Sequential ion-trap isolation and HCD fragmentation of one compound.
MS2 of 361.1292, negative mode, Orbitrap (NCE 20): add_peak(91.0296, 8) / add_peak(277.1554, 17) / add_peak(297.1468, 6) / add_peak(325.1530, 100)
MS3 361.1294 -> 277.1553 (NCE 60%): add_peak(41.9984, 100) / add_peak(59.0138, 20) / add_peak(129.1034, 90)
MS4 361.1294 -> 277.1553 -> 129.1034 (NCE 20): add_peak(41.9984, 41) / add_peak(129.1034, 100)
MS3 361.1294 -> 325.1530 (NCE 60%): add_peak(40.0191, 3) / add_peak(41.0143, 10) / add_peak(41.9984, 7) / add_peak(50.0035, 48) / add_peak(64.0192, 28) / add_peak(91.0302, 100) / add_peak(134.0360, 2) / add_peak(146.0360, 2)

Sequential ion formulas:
C15H18ClN8O- -(ClH)-> C15H17N8O-
Give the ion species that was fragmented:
[M+Cl]-
Provide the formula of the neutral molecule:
C15H18N8O
Enter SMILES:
CN1CC(NC(=O)c2ccn3nnnc3c2)C(c2cncn2C)C1
